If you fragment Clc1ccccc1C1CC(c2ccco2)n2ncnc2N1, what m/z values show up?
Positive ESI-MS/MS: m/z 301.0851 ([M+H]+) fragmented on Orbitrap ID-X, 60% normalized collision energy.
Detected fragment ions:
peak_mz = 81.0334, 95.0351, 113.0457, 147.0552, 149.0152, 153.0698, 154.0776, 171.0665, 181.0648, 182.0727, 189.0465, 207.0432
RelativeIntensity = 0.06, 0.06, 0.08, 0.07, 0.14, 0.25, 0.36, 1.00, 0.09, 0.35, 0.05, 0.07
